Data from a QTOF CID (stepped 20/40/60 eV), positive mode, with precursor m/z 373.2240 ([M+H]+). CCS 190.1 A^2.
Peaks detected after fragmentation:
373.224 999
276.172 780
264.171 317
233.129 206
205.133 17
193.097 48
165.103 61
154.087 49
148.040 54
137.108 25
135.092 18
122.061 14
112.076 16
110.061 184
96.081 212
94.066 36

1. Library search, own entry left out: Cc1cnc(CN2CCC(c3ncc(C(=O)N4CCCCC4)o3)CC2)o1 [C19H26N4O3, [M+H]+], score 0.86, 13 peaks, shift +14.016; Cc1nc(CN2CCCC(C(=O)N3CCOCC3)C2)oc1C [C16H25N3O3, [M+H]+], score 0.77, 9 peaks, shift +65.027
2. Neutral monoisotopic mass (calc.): 372.2161
3. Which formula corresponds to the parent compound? C20H28N4O3
4. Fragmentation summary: 276.172 C15H22N3O2+; 264.171 C14H22N3O2+; 233.129 C13H17N2O2+; 193.097 C10H13N2O2+; 165.103 C9H13N2O+; 148.040 C8H6NO2+; 110.061 C6H8NO+; 96.081 C6H10N+
5. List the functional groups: amide, tertiary amine, piperidine
6. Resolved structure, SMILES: N1(Cc2nc(C)c(C)o2)CCC(c2ncc(C(=O)N3CCCCC3)o2)CC1
7. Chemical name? 1-[(4,5-dimethyl-1,3-oxazol-2-yl)methyl]-4-[5-(piperidine-1-carbonyl)-1,3-oxazol-2-yl]piperidine
